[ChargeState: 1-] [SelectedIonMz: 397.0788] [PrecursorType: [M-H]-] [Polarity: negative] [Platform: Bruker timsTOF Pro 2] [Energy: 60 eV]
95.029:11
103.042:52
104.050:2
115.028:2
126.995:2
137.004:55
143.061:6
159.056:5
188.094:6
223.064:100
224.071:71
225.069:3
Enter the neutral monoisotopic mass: 398.0867. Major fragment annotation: 223.064 C11H12ClN2O-; 159.056 C9H7N2O-; 143.061 C9H7N2-. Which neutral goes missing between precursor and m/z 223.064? C7H7FO2S. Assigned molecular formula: C18H20ClFN2O3S. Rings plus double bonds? 9. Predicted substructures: tertiary amine; aniline nitrogen; sulfonamide; benzene ring; morpholine; aryl fluoride; aryl chloride. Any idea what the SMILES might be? O=S(=O)(Cc1cccc(F)c1)Nc1ccc(Cl)c(CN2CCOCC2)c1.
